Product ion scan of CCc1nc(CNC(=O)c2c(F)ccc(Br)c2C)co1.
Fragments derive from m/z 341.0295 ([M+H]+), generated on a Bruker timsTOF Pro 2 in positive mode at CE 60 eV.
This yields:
[82.066,5];[89.039,2];[107.030,44];[108.038,100];[136.033,7];[186.956,69];[214.951,35]
CCS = 168.0
